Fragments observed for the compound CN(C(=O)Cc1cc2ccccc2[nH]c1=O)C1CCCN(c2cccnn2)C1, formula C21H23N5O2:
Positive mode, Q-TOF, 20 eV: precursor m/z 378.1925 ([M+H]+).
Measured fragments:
158.0605 3 C10H8NO+
162.1028 10 C9H12N3+
186.0554 7 C11H8NO2+
193.1451 100 C10H17N4+
378.1930 46 C21H24N5O2+
Ion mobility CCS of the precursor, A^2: 185.4
